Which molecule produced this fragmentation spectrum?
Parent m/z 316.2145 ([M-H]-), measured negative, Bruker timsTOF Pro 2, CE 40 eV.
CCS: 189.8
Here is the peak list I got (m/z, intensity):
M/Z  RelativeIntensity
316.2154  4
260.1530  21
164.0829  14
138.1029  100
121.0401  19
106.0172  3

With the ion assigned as [M-H]-, the free molecule has mass 316.2145 + 1.0073 = 317.2218.
Candidates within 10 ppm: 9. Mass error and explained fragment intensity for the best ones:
C17H27N5O +0.7 ppm, 100%
C14H28FN5O2 -2.9 ppm, 65%
C15H32N3O2P -4.5 ppm, 79%
C16H32ClN3O -5.1 ppm, 79%
C14H31N5OS -9.9 ppm, 64%
C17H27N5O explains the most fragment signal, so it is taken as the formula (+0.7 ppm, 7 rings plus double bonds).
Interpretation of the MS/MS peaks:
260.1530 C13H18N5O-, loss of butene (C4H8)
164.0829 C8H10N3O-, loss of C9H16N2
138.1029 C7H12N3-, loss of C10H14N2O
121.0401 C6H5N2O-, loss of C11H21N3
Give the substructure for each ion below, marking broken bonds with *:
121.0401 *C(=O)Cc1cnn(C)c1
It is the C17H27N5O compound drawn as Cn1cc(CC(=O)Nc2cc(C(C)(C)C)nn2C(C)(C)C)cn1.
